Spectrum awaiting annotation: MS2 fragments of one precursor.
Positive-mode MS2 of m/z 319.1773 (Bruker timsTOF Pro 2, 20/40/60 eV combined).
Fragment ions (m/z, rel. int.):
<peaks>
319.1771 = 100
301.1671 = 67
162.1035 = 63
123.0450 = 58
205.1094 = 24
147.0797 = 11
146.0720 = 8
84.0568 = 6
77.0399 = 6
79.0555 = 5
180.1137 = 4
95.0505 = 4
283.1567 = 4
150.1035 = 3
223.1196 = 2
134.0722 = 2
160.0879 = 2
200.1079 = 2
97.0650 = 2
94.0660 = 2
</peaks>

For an [M+H]+ ion, the uncharged species has mass 319.1773 - 1.0073 = 318.1700 Da.
How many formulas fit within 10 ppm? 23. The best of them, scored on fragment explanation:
C14H27N2O4P -2.6 ppm, 95%
C16H22N4O3 +2.6 ppm, 99%
C9H19FN10O2 +7.5 ppm, 95%
C16H22N4O3 explains the most fragment signal, so it is taken as the formula (+2.6 ppm, 8 rings plus double bonds).
Major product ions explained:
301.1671 C16H21N4O2+, loss of water (H2O)
205.1094 C10H13N4O+, loss of C6H10O2
162.1035 C9H12N3+, loss of C7H11NO3
146.0720 C8H8N3+, loss of C8H15NO3
123.0450 C7H7O2+, loss of C9H16N4O
84.0568 C3H6N3+, loss of C13H17NO3
77.0399 C6H5+, loss of C10H18N4O3
Structural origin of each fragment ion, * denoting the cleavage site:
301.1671 *C1CC(c2nncn2C)CC1CNC(=O)c1occc1CC
205.1094 *C(=O)NCC1CC(c2nncn2C)CC1*
162.1035 *CC1CC(c2nncn2C)CC1*
146.0720 *C1CC(c2nncn2C)CC1*
Identified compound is 3-ethyl-N-{[(1R,2R,4S)-2-hydroxy-4-(4-methyl-4H-1,2,4-triazol-3-yl)cyclopentyl]methyl}furan-2-carboxamide; C16H22N4O3; CCc1ccoc1C(=O)NCC1CC(c2nncn2C)CC1O
